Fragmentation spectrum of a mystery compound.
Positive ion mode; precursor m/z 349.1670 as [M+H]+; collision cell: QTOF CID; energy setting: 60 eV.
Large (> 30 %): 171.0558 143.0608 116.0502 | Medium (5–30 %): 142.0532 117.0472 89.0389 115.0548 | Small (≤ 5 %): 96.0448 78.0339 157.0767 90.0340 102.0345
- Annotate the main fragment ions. 171.0558 C10H7N2O+; 143.0608 C9H7N2+; 142.0532 C9H6N2+; 116.0502 C8H6N+; 89.0389 C7H5+
- Label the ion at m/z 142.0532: C9H6N2+
- Identify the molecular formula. C20H20N4O2
- Rings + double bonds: 13
- Give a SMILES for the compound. O=C(c1ccc(-n2cccn2)cc1)N1CCC(Oc2ccccn2)CC1
